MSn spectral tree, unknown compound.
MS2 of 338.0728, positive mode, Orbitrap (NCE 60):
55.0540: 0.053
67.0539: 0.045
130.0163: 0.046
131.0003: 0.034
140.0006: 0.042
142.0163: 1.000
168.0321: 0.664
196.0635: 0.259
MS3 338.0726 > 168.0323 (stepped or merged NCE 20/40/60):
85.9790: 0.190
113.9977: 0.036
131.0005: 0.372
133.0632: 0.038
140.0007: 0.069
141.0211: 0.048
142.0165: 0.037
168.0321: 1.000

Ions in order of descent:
C15H17ClN3O2S+ -(C8H10O2S)-> C7H7ClN3+
What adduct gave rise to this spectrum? [M+H]+. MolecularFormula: C15H16ClN3O2S. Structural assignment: O=S(=O)(c1ccccc1)C1CCN(c2ncc(Cl)cn2)CC1.
